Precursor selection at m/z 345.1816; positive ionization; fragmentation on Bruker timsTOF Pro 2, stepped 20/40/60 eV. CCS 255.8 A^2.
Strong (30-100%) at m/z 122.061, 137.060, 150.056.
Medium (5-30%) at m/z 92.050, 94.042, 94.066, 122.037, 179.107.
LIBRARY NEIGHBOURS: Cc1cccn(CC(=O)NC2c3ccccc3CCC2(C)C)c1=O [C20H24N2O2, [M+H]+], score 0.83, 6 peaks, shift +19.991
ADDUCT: [M+H]+
NEUTRAL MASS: 344.1736
CANDIDATE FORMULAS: C14H27F3N2O2S (-0.6 ppm), C19H24N2O4 (+2.1 ppm), C16H31ClF2OS (-2.6 ppm), C17H23F3N2O2 (+9.2 ppm); 53 CHNOPSFCl formulas within 10 ppm
FORMULA: C19H24N2O4
SMILES: CCCOc1ccc(CNC(=O)Cn2cccc(C)c2=O)cc1OC
